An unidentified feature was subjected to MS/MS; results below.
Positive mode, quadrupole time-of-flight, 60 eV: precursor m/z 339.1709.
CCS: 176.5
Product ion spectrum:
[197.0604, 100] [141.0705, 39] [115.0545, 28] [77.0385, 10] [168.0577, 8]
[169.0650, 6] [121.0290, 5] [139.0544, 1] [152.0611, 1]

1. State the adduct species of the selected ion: [M+H]+
2. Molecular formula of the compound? C20H22N2O3
3. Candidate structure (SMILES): O=C(c1ccccc1Oc1ccccc1)N1CCN2CC(O)CC2C1
